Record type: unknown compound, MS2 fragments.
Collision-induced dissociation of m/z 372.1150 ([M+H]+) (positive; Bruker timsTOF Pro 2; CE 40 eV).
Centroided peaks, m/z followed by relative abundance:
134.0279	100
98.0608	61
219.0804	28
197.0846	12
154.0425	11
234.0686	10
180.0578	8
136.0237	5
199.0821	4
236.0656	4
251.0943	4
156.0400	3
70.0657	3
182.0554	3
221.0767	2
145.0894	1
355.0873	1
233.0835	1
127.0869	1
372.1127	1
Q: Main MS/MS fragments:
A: 197.0846 C10H14ClN2+; 134.0279 C4H8NO2S+; 98.0608 C5H8NO+
Q: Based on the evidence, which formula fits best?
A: C16H22ClN3O3S
Q: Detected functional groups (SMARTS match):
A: amide; secondary amine; sulfonamide; benzene ring; piperazine; aryl chloride
Q: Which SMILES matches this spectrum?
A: O=C(CCN1CCCS1(=O)=O)N1CCNCC1c1cccc(Cl)c1
Q: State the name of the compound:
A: 2-{3-[2-(3-chlorophenyl)piperazin-1-yl]-3-oxopropyl}-1lambda6,2-thiazolidine-1,1-dione
